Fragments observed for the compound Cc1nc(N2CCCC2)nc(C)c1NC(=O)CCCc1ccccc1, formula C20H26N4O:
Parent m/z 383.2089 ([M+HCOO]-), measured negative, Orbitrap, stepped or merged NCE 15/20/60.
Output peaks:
dominant (over 30%): m/z 337.2034	191.1292 [C10H15N4-]	44.9976
intermediate (5 to 30%): m/z 136.0743 [C6H8N4-]
minor (up to 5%): m/z 137.0822 [C6H9N4-]
